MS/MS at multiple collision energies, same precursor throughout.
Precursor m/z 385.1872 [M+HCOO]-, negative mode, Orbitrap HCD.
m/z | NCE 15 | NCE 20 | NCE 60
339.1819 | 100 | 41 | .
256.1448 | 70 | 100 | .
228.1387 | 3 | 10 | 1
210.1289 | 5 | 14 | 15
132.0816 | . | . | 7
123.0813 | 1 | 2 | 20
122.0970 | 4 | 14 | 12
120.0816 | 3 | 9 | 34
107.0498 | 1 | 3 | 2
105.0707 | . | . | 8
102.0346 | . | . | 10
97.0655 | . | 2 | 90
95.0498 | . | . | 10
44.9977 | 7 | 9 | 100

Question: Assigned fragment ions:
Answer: 339.1819 C19H23N4O2-, 256.1448 C15H18N3O-, 120.0816 C8H10N-, 97.0655 C6H9O-
Question: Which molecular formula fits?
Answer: C19H24N4O2
Question: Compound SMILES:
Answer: O=C(NC1CC1)C(c1ccccc1)n1cc(C2(O)CCCCC2)nn1
